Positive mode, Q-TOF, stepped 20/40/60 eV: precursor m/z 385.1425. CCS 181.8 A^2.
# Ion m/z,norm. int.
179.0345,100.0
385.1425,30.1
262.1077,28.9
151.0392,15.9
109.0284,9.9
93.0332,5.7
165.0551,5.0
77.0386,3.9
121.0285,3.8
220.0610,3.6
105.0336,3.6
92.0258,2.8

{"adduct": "[M+H]+", "formula": "C17H24N2O6S", "smiles": "CCS(=O)(=O)N(C)C1CCN(C(=O)c2cccc(OCC(=O)O)c2)CC1"}
